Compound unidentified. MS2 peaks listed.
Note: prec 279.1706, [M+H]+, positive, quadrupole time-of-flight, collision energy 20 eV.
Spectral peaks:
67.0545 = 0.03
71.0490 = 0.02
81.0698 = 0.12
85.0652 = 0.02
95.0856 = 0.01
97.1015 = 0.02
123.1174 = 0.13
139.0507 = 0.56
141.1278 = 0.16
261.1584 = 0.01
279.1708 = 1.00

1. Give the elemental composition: C15H22N2O3
2. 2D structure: CC(C)CC1OCCCC1NC(=O)c1cc[nH]c(=O)c1
